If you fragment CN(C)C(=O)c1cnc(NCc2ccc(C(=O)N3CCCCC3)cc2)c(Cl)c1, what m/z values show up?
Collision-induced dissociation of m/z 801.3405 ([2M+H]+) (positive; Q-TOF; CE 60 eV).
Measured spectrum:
356.1162:999[C19H19ClN3O2+] 316.0845:141[C16H15ClN3O2+] 202.1239:63[C13H16NO+] 273.0424:42[C14H10ClN2O2+]
CCS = 280.2
